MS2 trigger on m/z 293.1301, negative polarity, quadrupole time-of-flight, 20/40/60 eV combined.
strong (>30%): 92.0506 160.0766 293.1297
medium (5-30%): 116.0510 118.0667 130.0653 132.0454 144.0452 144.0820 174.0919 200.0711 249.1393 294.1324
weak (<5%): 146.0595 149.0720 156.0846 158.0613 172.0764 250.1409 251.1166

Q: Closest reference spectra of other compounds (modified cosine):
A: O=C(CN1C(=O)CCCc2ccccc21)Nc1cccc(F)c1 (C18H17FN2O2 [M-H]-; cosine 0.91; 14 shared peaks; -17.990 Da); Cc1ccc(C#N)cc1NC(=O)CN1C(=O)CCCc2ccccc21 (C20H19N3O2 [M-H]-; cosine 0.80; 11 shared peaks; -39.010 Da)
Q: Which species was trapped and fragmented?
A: [M-H]-
Q: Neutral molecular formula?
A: C18H18N2O2
Q: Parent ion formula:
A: C18H17N2O2-
Q: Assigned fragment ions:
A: 249.1393 C17H17N2-, 174.0919 C11H12NO-, 160.0766 C10H10NO-, 118.0667 C8H8N-, 92.0506 C6H6N-
Q: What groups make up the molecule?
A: amide, lactam, benzene ring
Q: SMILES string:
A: O=C(CN1C(=O)CCCc2ccccc21)Nc1ccccc1
